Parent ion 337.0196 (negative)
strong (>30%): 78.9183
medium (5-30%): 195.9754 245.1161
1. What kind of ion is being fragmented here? [M-H]-
2. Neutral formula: C14H15BrN2O3
3. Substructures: carboxylic acid, secondary amine, benzene ring, aryl bromide
4. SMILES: N(Cc1conc1C)C(C)(C(=O)O)c1cccc(Br)c1
5. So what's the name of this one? 2-(3-bromophenyl)-2-{[(3-methyl-1,2-oxazol-4-yl)methyl]amino}propanoic acid
6. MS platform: Bruker timsTOF Pro 2
7. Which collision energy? 40 eV
8. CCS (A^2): 257.8
